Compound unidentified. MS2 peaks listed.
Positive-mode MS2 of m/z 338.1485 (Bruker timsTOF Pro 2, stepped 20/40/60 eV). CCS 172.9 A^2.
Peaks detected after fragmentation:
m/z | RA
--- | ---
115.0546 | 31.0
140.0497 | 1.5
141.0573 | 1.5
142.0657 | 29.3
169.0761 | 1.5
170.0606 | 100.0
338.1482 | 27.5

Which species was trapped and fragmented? [M+H]+
What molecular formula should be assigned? C17H18F3N3O
Which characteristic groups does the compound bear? amide; primary amine; benzene ring; pyridine; piperidine; trifluoromethyl
Proposed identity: 1-(2-methylquinoline-8-carbonyl)-6-(trifluoromethyl)piperidin-3-amine
Proposed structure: Cc1ccc2cccc(C(=O)N3CC(N)CCC3C(F)(F)F)c2n1
